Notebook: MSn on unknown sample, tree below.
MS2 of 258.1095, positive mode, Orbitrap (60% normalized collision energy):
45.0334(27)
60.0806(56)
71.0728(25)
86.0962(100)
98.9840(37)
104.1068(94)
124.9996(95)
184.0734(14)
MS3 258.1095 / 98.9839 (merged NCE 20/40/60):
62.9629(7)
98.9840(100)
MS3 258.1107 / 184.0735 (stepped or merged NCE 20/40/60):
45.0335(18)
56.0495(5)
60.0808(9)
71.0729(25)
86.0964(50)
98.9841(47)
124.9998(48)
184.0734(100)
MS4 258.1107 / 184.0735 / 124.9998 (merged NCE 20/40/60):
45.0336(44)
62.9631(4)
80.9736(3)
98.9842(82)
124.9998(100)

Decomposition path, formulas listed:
C8H21NO6P+, minus C8H17NO2 gives H4O4P+
C8H21NO6P+, minus C3H6O2 gives C5H15NO4P+, minus C3H9N gives C2H6O4P+
Question: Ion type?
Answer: [M]+
Question: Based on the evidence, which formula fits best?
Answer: C8H21NO6P+
Question: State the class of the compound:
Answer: Glycerophosphocholines
Question: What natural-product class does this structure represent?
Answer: Fatty acids; Glycerophospholipids
Question: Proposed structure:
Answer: C[N+](C)(C)CCOP(=O)(O)OCC(O)CO
Question: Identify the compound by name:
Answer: Choline Alfoscerate
Question: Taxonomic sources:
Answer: Homo sapiens, Caenorhabditis elegans
